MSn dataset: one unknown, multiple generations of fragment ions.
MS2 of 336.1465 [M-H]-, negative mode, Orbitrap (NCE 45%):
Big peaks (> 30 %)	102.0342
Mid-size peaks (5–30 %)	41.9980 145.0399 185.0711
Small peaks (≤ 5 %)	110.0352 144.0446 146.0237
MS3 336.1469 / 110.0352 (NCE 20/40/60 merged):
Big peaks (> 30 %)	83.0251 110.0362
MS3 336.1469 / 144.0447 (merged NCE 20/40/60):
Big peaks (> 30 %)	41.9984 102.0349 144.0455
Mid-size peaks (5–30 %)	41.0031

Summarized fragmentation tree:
C18H18N5O2-, minus C14H14N2O gives C4H4N3O-
C18H18N5O2-, minus C9H12N4O gives C9H6NO-
1. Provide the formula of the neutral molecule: C18H19N5O2
2. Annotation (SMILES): CCOc1nccnc1N1CCC(NC(=O)c2ccc(C#N)cc2)C1
3. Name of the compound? 4-CYANO-N-[1-(3-ETHOXYPYRAZIN-2-YL)PYRROLIDIN-3-YL]BENZAMIDE
